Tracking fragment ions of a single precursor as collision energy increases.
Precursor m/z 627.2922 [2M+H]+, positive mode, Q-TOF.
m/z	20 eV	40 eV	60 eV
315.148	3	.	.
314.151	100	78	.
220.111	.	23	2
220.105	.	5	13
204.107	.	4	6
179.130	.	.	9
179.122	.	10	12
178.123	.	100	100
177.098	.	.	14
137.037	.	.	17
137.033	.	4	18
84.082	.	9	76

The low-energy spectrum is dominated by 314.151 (C17H20N3O3+), the high-energy spectrum by 178.123 (C11H16NO+).
{"fragments": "314.151 C17H20N3O3+, 178.123 C11H16NO+, 137.033 C6H5N2O2+, 84.082 C5H10N+", "formula": "C17H19N3O3", "smiles": "C1(Oc2ccccc2)CCN(C(=O)c2cc(C(N)=O)c[nH]2)CC1"}
